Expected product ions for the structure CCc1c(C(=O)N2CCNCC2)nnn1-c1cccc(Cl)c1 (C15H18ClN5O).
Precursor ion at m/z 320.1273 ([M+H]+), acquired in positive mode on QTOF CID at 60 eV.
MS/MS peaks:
peaks <- data.frame(mz_values = c(111.0004, 115.0551, 128.0501, 130.0659, 138.0112, 142.0658, 143.0739, 163.0191, 164.0269, 166.0427, 193.0319),
  intensity_values = c(100, 20, 25, 29, 24, 17, 97, 50, 30, 44, 95))
Ion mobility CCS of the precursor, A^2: 182.7
